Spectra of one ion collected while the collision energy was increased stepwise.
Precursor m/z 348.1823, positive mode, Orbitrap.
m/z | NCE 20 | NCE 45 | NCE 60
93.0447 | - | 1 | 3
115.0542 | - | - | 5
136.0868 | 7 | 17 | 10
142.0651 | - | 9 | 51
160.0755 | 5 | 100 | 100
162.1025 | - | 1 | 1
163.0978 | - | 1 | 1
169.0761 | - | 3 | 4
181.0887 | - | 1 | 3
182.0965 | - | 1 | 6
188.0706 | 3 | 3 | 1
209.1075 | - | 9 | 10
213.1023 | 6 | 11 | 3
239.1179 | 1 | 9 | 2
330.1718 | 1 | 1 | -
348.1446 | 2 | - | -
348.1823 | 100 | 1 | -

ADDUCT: [M+H]+
FORMULA: C20H21N5O
SMILES: Cc1ccc2nc(C(=O)N3CCN(c4ccnc(C)n4)CC3)ccc2c1
NAME: 6-methyl-2-[4-(2-methylpyrimidin-4-yl)piperazine-1-carbonyl]quinoline
